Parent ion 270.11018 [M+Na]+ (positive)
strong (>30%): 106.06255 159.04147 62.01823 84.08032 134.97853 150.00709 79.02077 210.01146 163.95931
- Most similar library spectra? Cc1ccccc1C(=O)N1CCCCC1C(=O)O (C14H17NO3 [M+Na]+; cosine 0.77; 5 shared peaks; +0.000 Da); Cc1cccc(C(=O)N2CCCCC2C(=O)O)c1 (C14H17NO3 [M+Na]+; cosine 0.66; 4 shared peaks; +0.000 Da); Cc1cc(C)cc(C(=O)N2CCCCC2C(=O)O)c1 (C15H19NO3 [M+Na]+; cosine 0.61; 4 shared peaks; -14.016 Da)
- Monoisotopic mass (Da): 247.1208
- Proposed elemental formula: C14H17NO3
- Peak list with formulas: 150.00709 C9H3NaO+, 106.06255 C5H9NNa+, 84.08032 C5H10N+
- Identify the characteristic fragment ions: 84.08032 = tetrahydropyridinium (piperidine type)
- Predicted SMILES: C1CCCN(C(=O)c2ccc(C)cc2)C1C(=O)O
- Molecule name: 1-(4-METHYLBENZOYL)PIPERIDINE-2-CARBOXYLIC ACID
- Which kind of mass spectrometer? Orbitrap ID-X
- Which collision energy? NCE 30%
